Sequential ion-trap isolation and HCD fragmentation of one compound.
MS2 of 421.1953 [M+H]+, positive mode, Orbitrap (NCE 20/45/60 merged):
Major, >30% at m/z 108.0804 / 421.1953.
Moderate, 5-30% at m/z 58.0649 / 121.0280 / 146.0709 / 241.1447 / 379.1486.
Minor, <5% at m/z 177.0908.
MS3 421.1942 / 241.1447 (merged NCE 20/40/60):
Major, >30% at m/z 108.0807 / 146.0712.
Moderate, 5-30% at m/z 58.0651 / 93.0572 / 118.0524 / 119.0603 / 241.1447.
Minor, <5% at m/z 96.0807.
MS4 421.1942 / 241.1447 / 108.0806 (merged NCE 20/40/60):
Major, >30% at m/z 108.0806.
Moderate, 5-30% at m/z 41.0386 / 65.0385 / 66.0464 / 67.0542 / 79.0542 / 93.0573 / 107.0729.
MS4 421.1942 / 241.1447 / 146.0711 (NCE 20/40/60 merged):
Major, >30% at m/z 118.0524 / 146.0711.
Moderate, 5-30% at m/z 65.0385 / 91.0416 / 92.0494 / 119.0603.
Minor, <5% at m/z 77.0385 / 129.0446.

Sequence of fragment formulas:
C20H24F3N6O+, minus C6H7F3N2O gives C14H17N4+, minus C7H7N3 gives C7H10N+
C20H24F3N6O+, minus C6H7F3N2O gives C14H17N4+, minus C6H9N gives C8H8N3+
Based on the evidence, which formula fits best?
C20H23F3N6O
SMILES:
c1cccc2nc(N3CC4CN(Cc5nnc(C(F)(F)F)o5)CC4C3)n(C(C)C)c12
